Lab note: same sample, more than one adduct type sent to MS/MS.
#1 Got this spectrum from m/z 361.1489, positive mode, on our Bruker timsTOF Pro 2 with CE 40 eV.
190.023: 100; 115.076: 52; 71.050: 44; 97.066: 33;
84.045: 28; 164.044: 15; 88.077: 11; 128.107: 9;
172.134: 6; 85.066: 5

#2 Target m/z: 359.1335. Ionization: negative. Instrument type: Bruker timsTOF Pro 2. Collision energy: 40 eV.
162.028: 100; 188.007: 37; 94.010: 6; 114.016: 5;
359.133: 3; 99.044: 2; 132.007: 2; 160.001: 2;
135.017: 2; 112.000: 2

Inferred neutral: 360.1416 from 361.1489 as [M+H]+; 360.1408 from 359.1335 as [M-H]-
Formula: C15H19F3N4O3
Fragments: from the [M-H]- precursor, 188.007 C6HF3N3O-, 162.028 C5H3F3N3-, 114.016 C5H2F2N-
Name: 1,7-dimethyl-N-[6-(trifluoromethyl)pyridazin-3-yl]-2,6-dioxa-9-azaspiro[4.5]decane-9-carboxamide
Smiles: CC1CN(C(=O)Nc2ccc(C(F)(F)F)nn2)CC2(CCOC2C)O1
